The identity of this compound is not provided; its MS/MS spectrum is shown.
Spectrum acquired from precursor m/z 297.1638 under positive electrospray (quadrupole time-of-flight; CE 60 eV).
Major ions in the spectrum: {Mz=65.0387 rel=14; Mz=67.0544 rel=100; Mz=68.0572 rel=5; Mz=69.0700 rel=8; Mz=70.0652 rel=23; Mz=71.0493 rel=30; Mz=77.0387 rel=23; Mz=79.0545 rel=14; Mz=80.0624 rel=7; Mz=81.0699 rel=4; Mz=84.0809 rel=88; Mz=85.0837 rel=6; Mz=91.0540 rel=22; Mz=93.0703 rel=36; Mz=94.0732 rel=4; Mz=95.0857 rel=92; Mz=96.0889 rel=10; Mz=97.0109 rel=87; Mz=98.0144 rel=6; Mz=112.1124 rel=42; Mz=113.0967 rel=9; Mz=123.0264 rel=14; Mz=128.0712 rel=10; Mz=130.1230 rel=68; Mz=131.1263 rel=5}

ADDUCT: [M+H]+
FORMULA: C15H24N2O2S
SMILES: O=C(NCCCc1cccs1)N1CCCCC1CCO
